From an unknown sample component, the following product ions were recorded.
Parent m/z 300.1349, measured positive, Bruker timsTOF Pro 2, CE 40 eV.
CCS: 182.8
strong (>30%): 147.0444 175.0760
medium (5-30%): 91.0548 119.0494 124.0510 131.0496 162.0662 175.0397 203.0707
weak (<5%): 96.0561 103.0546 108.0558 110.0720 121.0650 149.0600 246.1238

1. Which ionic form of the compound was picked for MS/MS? [M+H]+
2. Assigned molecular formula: C16H17N3O3
3. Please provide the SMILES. CCOc1ccc2c(c1)C=C(C(=O)Nc1cnn(C)c1)CO2
